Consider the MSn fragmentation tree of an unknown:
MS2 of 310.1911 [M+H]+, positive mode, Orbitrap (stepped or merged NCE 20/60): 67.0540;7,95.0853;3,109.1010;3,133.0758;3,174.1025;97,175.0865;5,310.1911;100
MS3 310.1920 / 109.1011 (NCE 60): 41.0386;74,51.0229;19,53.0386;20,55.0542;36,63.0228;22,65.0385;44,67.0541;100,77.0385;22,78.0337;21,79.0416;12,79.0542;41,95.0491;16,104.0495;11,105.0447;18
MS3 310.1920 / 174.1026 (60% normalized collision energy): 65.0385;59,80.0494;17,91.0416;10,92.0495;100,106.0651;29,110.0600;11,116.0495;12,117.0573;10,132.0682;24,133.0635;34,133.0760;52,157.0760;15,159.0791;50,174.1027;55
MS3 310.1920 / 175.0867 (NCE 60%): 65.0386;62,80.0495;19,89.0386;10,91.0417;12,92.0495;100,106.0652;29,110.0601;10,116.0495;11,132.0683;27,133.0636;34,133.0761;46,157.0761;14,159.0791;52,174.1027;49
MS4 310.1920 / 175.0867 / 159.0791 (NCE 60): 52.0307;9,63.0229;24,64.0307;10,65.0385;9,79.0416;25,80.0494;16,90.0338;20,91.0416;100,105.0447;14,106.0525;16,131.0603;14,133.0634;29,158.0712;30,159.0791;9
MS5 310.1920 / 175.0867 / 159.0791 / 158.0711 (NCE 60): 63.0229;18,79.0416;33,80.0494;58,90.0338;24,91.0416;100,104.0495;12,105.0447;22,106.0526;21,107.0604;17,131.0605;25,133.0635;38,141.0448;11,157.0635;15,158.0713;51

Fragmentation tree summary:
C19H24N3O+, minus C11H11N3O gives C8H13+
C19H24N3O+, minus C9H12O gives C10H12N3+
Which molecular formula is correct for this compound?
C19H23N3O
How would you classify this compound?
Organoheterocyclic compounds > Diazanaphthalenes > Benzodiazines
Structural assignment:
c12cc(NC(=O)CC3CC4CCC3C4)ccc1nc(C)c(C)n2
